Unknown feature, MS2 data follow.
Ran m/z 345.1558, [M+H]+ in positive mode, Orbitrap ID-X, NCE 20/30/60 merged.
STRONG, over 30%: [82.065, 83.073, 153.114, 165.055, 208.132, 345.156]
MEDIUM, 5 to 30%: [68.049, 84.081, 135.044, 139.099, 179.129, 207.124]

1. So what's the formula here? C17H20N4O4
2. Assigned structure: CC(Oc1ccc2c(c1)OCO2)C(=O)N1CCC(n2nccn2)CC1
